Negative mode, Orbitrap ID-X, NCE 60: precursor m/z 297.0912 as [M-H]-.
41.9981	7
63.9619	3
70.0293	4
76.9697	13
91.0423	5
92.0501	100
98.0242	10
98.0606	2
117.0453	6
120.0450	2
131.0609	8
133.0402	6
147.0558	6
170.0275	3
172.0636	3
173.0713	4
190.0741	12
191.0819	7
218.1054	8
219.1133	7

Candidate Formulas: C11H20F2N2OS2 (-0.1 ppm), C13H18N2O4S (-0.8 ppm), C11H20FO6P (+1.1 ppm); 19 CHNOPSFCl formulas within 5 ppm
Formula: C13H18N2O4S
Smiles: C1CCC1(O)CNC(=O)c1ccc(NS(C)(=O)=O)cc1
